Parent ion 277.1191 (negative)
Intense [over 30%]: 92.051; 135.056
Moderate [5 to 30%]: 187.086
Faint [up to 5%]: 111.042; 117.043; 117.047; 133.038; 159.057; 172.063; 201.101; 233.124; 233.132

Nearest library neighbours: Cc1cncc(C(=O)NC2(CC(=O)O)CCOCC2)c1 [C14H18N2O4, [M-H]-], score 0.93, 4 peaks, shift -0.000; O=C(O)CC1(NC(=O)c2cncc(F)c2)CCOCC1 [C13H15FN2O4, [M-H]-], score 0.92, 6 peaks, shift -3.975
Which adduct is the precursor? [M-H]-
exact_mass_neutral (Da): 278.1267
Possible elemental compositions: C14H18N2O4 (-1.0 ppm), C7H15F5N6 (-5.2 ppm), C13H21F2O2P (+5.9 ppm), C12H17F3N2O2 (+7.8 ppm), C17H20ClF (+9.4 ppm); 20 CHNOPSFCl formulas within 10 ppm
Empirical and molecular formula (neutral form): C14H18N2O4
What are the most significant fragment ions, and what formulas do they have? 187.086 C11H11N2O-, 135.056 C7H7N2O-, 92.051 C6H6N-
Assigned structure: Cc1ccncc1C(=O)NC1(CC(=O)O)CCOCC1
MS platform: Bruker timsTOF Pro 2
CE: 40 eV
CCS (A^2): 164.9
